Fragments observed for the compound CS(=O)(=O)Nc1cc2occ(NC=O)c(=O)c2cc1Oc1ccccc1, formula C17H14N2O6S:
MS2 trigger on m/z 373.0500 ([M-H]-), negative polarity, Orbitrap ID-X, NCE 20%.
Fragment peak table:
294.0639/6%,295.0714/100%,373.0488/43%
